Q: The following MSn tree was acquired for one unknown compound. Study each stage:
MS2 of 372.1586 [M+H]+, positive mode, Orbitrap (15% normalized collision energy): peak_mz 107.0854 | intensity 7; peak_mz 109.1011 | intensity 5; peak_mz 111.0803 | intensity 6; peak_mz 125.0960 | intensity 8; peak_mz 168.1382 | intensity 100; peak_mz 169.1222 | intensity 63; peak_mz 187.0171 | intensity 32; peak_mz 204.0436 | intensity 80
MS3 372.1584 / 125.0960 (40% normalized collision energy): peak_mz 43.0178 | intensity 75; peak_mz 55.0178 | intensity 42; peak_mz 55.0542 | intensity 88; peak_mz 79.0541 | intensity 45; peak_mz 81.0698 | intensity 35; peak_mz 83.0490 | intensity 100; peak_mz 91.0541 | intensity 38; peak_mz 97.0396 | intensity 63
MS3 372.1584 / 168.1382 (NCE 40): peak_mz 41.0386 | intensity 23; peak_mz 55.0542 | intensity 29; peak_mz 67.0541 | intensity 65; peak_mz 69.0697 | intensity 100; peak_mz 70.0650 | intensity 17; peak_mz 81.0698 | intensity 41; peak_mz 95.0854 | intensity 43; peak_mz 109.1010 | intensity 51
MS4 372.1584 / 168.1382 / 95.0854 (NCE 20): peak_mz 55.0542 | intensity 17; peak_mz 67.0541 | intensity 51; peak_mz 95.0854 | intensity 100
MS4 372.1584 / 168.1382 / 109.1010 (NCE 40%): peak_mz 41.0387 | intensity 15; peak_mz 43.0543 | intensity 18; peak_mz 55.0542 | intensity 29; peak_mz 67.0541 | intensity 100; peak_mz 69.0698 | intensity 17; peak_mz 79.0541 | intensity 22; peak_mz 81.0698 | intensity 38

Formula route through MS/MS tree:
C16H26N3O5S+, minus C8H13N3O4S gives C8H13O+
C16H26N3O5S+, minus C6H8N2O4S gives C10H18NO+, minus C3H7NO gives C7H11+
C16H26N3O5S+, minus C6H8N2O4S gives C10H18NO+, minus C2H5NO gives C8H13+
- Predicted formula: C16H25N3O5S
- Predicted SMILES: CC(C)C1CC(CC(=O)NS(=O)(=O)c2cnn3c2OCCC3)CCO1
